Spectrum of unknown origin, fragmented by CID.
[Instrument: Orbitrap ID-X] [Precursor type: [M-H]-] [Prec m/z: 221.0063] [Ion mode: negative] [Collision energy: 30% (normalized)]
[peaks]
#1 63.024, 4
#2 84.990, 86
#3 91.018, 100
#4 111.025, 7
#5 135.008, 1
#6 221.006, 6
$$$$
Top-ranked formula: C8H5F3O4. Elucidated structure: FC(F)(F)Oc1cc(O)cc(C(=O)O)c1. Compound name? 3-hydroxy-5-(trifluoromethoxy)benzoic acid.
